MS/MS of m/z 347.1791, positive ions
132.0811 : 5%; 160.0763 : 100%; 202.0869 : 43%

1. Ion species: [M+H]+
2. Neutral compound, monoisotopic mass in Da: 346.1715
3. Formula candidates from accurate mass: C13H25F3N2O5 (+0.8 ppm), C19H26N2O2S (+0.9 ppm), C11H22N8O5 (+1.5 ppm), C11H23ClN10O (-7.7 ppm), C15H22N8S (+8.7 ppm); 56 CHNOPSFCl formulas within 10 ppm
4. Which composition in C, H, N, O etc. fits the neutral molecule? C19H26N2O2S
5. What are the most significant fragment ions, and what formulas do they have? 202.0869 C12H12NO2+, 160.0763 C10H10NO+, 132.0811 C9H10N+
6. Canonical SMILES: C1CCN(C(C)=O)c2ccc(C(=O)N(C)C3CCCC3SC)cc21
7. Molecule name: 1-acetyl-N-methyl-N-[2-(methylsulfanyl)cyclopentyl]-1,2,3,4-tetrahydroquinoline-6-carboxamide
8. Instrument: Bruker timsTOF Pro 2
9. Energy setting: 40 eV
10. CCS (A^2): 186.8
